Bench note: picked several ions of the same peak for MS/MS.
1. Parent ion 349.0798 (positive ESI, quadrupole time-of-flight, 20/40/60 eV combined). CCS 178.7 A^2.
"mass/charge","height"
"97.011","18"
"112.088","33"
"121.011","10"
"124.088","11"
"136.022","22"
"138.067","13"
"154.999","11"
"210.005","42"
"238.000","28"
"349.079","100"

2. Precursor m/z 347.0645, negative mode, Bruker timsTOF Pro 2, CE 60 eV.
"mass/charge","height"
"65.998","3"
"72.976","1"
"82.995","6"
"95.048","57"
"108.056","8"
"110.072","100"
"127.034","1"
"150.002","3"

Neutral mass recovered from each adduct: 348.0725 from 349.0798 as [M+H]+, 348.0718 from 347.0645 as [M-H]-.
1. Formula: C15H16N4O2S2
2. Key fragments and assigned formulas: from the [M-H]- precursor, 110.072 C5H8N3-, 108.056 C5H6N3-, 82.995 C4H3S-
3. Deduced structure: Cc1cc(NC(=O)CSCc2cc(-c3cccs3)on2)n(C)n1
